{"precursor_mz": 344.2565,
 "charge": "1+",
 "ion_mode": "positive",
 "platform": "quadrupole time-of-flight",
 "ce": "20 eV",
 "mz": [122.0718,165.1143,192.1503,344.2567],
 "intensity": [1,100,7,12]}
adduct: [M+H]+
candidate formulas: C15H30FN7O (-1.1 ppm), C17H33F4NO (-1.8 ppm), C18H29N7 (+2.3 ppm), C17H34ClN5 (-3.1 ppm), C12H31F2N7O2 (-4.4 ppm); 10 CHNOPSFCl formulas within 10 ppm
formula: C18H29N7
smiles: CN(Cc1nc(C2CC2)n[nH]1)CC1CCCN(C)C1c1cnn(C)c1
